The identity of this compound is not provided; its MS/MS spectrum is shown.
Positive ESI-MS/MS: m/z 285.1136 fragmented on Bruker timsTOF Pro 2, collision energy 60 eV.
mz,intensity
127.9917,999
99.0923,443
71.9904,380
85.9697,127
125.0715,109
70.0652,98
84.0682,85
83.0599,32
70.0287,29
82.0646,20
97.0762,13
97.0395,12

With [M+H]+ as the ion type, we get M = 285.1136 - 1.0073 = 284.1063.
Mass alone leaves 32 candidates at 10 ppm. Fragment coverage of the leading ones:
C10H16N6O2S +2.7 ppm, 100%
C8H18FN4O4P +4.8 ppm, 84%
C7H14F2N6O4 +6.6 ppm, 78%
C13H18FN2O2P -9.4 ppm, 84%
C10H16N6O2S was retained as the molecular formula: +2.7 ppm, RDBE 6, best fragment agreement.
Fragments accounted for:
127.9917 C3H2N3OS+, loss of C7H15N3O
125.0715 C6H9N2O+, loss of C4H8N4OS
99.0923 C5H11N2+, loss of C5H6N4O2S
84.0682 C4H8N2+, loss of C6H9N4O2S
83.0599 C4H7N2+, loss of C6H10N4O2S
70.0652 C4H8N+, loss of C6H9N5O2S
Result: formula C10H16N6O2S, SMILES CNC(=O)CN1CCN(C(=O)Nc2cnns2)CC1
